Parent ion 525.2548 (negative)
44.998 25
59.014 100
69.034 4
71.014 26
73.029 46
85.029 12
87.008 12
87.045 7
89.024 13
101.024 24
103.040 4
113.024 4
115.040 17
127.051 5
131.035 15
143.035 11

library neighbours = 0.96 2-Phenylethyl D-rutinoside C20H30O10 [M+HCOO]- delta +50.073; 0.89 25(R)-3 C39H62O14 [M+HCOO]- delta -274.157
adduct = [M+HCOO]-
formula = C22H40O11
class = Fatty Acyls / Fatty acyl glycosides
smiles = OC1C(O)C(C)OC(OCC2OC(OCCC(C)=CCCC(C)(C)O)C(O)C(O)C2O)C1O
instrument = Orbitrap ID-X
collision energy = NCE 60%
